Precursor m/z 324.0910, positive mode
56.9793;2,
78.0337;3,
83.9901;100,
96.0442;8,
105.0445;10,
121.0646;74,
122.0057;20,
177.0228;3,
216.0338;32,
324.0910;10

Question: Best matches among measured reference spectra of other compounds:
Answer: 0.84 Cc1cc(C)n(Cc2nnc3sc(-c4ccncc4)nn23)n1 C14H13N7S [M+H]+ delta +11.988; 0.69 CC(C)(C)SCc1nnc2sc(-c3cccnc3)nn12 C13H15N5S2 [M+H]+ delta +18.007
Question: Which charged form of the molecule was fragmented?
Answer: [M+H]+
Question: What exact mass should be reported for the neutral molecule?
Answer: 323.0841
Question: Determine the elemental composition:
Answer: C16H13N5OS
Question: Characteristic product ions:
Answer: 121.0646 = methoxybenzyl
Question: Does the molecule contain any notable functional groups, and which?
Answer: methoxy, benzene ring, pyridine
Question: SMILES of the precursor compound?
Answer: COc1ccc(Cc2nnc3sc(-c4ccccn4)nn23)cc1
Question: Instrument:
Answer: Orbitrap ID-X
Question: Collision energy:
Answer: 45% (normalized)
